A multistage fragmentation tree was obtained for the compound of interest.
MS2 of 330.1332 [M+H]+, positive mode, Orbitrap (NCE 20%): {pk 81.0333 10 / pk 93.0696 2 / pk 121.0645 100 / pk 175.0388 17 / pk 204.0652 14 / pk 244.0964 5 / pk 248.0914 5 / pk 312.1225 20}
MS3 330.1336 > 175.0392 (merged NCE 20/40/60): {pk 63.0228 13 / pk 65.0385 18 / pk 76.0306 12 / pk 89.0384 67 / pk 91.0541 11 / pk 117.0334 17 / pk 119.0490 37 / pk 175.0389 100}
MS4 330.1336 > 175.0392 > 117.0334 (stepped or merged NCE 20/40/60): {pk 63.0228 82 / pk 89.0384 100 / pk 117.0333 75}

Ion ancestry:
C18H20NO5+ -(C8H13NO2)-> C10H7O3+ -(C2H2O2)-> C8H5O+
Question: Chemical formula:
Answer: C18H19NO5
Question: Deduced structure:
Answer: COc1cccc2cc(C(=O)NCC(C)(O)Cc3ccco3)oc12
